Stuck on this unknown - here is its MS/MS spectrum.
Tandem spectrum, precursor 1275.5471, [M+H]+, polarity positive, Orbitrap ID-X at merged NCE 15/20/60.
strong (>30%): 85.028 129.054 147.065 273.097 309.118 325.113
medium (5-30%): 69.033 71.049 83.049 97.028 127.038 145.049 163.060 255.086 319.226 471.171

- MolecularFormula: C56H90O32
- Predicted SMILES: C=C1CC23CCC4C(C)(C(=O)OC5OC(CO)C(O)C(OC6OC(CO)C(O)C(O)C6O)C5OC5OC(C)C(O)C(O)C5O)CCCC4(C)C2CCC1(OC1OC(CO)C(O)C(OC2OC(CO)C(O)C(O)C2O)C1OC1OC(CO)C(O)C(O)C1O)C3
- Compound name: Rebaudioside n
